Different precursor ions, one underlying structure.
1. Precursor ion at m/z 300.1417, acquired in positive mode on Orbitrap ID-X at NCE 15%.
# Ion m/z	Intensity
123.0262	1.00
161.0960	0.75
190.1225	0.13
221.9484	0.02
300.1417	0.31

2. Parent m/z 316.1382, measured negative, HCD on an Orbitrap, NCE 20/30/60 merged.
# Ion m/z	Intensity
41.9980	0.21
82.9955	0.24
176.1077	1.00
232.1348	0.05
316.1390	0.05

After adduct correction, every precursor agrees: 317.1450 from 300.1417 as [M+H-H2O]+; 317.1455 from 316.1382 as [M-H]-.
FORMULA: C18H23NO2S
FRAGMENTS: from the [M-H]- precursor, 232.1348 C14H18NO2-, 176.1077 C11H14NO-, 41.9980 CNO-
SMILES: s1cccc1C(O)CCNC(=O)c1ccc(C(C)(C)C)cc1
